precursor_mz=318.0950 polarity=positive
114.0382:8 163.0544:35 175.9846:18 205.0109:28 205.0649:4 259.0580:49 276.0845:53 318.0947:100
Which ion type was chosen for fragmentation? [M+H]+
Candidate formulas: C10H24NO4PS2 (-2.2 ppm), C12H19N3O3S2 (+3.0 ppm), C15H15F4NS (+5.0 ppm), C11H14F2N5O2P (+7.6 ppm), C12H12ClN9 (-8.5 ppm); 58 CHNOPSFCl formulas within 10 ppm
Molecular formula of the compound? C12H19N3O3S2
Annotate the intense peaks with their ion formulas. 276.0845 C10H18N3O2S2+, 259.0580 C10H15N2O2S2+, 163.0544 C5H11N2O2S+
Name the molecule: N-{1-[(2,4-dimethyl-1,3-thiazol-5-yl)sulfonyl]piperidin-4-yl}acetamide
Candidate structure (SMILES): CC(=O)NC1CCN(S(=O)(=O)c2sc(C)nc2C)CC1
Instrument: Bruker timsTOF Pro 2
Which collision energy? 20 eV
CCS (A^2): 163.2
